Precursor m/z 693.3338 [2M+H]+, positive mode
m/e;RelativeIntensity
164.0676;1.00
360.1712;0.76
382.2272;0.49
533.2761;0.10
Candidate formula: C17H22N4O4. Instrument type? Bruker timsTOF Pro 2. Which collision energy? 40 eV. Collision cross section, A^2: 250.3.
